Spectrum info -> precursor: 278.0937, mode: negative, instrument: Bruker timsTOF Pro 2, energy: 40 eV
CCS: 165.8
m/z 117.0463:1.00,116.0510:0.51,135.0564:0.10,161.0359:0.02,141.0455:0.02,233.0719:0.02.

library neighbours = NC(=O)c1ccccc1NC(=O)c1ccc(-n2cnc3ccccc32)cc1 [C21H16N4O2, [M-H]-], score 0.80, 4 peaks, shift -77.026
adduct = [M-H]-
neutral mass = 279.1008
formula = C16H13N3O2
smiles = c1cccc2[nH]cc(C(=O)Nc3ccccc3C(N)=O)c12
